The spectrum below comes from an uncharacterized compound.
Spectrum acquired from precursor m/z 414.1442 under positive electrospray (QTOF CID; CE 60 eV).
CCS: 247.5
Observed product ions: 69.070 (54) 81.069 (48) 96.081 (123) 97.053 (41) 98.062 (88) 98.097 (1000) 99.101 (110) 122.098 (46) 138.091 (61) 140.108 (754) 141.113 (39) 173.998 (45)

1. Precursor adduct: [M+Na]+
2. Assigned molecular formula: C19H25N3O4S
3. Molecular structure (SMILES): O=S(=O)(CC(=O)N1CCCCCC1c1noc(-c2ccccc2)n1)C(C)C
